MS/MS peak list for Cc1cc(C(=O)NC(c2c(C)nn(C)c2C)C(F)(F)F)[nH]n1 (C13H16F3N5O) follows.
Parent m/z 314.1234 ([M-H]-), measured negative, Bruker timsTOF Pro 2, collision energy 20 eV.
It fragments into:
247.099	2
259.087	9	C12H10FN5O-
274.111	100	C13H13FN5O-
CCS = 179.4
